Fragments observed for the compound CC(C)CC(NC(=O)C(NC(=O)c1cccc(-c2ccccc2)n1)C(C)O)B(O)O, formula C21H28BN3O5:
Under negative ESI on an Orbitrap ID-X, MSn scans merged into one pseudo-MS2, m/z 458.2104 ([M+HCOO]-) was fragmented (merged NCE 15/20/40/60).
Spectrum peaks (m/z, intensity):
> 30 %: [350.167 [C19H21BN3O3-], 368.177 [C19H23BN3O4-]]
5–30 %: [42.999 [BO2-], 235.074, 394.193 [C21H25BN3O4-]]
≤ 5 %: [396.173 [C20H23BN3O5-], 412.205 [C21H27BN3O5-]]
